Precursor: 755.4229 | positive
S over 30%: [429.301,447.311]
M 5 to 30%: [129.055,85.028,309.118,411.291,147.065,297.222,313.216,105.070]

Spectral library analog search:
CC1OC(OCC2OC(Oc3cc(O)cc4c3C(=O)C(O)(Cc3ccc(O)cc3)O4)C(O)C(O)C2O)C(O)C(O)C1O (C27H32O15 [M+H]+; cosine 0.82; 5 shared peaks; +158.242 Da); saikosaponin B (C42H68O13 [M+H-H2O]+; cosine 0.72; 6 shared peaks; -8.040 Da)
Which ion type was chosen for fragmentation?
[M+H]+
So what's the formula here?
C39H62O14
Connectivity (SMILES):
C12CC(=O)C3CC(OC4OC(CO)C(O)C(O)C4OC4OC(C)C(O)C(O)C4O)CCC3(C)C1CCC1(C)C2CC2OC3(CCC(C)CO3)C(C)C21O
What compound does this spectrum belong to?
25(R)-3
Instrument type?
Orbitrap ID-X, MSn scans merged into one pseudo-MS2
Energy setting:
merged NCE 15/20/40/60
